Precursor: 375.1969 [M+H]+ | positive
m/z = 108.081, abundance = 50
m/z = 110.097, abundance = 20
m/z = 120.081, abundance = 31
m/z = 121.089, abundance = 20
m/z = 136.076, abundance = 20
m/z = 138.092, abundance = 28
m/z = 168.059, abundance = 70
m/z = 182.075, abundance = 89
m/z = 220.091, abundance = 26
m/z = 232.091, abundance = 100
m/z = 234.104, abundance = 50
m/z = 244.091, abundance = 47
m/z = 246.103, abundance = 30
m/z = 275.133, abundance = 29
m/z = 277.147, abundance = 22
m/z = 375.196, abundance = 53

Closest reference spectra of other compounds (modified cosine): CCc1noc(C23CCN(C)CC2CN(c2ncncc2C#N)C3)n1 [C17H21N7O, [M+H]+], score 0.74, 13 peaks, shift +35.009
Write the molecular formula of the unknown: C18H26N6OS
Annotated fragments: 234.104 C12H16N3S+, 232.091 C12H14N3S+, 182.075 C8H12N3S+, 168.059 C7H10N3S+, 108.081 C7H10N+
Which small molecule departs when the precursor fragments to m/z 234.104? C6H11N3O
double_bond_equivalents: 9
Output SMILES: CCSc1cncc(N2CC3CN(C)CCC3(c3nc(CC)no3)C2)n1
Which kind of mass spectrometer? Bruker timsTOF Pro 2
Collision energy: 40 eV
Collision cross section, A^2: 190.1
